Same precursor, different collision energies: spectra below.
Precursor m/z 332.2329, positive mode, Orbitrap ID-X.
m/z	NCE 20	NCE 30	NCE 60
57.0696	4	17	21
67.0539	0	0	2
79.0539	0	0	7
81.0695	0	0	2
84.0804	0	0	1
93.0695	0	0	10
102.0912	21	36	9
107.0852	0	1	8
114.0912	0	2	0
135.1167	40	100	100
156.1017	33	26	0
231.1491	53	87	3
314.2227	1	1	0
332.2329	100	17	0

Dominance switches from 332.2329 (C19H30N3O2+) to 135.1167 (C10H15+) across the collision energy range.
{"adduct": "[M+H]+", "fragments": "231.1491 C14H19N2O+; 135.1167 C10H15+; 102.0912 C5H12NO+; 93.0695 C7H9+; 57.0696 C4H9+", "formula": "C19H29N3O2", "smiles": "C12CC3CC(C1)CC(c1noc(CCNC(=O)C(C)(C)C)n1)(C3)C2"}
